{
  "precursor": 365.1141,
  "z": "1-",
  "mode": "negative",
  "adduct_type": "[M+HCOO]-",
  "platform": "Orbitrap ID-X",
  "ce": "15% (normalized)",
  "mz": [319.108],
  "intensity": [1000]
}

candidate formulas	C19H16N2O3 (-0.6 ppm), C9H14F2N8O3 (+0.6 ppm), C7H16F4N8S (+1.3 ppm); 28 CHNOPSFCl formulas within 5 ppm
formula	C19H16N2O3
smiles	CC1Oc2ccccc2C1NC(=O)c1c[nH]c(=O)c2ccccc12
